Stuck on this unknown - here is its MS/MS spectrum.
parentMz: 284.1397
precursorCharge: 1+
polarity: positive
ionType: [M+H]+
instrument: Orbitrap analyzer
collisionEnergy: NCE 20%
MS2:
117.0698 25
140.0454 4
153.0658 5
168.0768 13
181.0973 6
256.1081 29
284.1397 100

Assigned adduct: [M+H]+. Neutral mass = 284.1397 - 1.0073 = 283.1324 Da.
Filtering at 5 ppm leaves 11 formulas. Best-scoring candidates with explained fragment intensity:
C8H19ClFN7O +0.2 ppm, 73%
C7H19FN7O2P +0.8 ppm, 73%
C16H17N3O2 +1.2 ppm, 100%
Result: C16H17N3O2 explains the most MS/MS signal at +1.2 ppm, RDBE 10.
Candidate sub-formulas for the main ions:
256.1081 C14H14N3O2+, loss of ethylene (C2H4)
168.0768 C7H10N3O2+, loss of C9H8
153.0658 C7H9N2O2+, loss of C9H9N
140.0454 C5H6N3O2+, loss of C11H12
117.0698 C9H9+, loss of C7H9N3O2
Proposed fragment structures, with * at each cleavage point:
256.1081 *OC(=O)c1cnc(NC2(c3ccccc3)CC2)nc1
168.0768 *Nc1ncc(C(=O)OCC)cn1
153.0658 *c1ncc(C(=O)OCC)cn1
140.0454 *Nc1ncc(C(=O)O*)cn1
It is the C16H17N3O2 compound drawn as CCOC(=O)c1cnc(NC2(c3ccccc3)CC2)nc1.
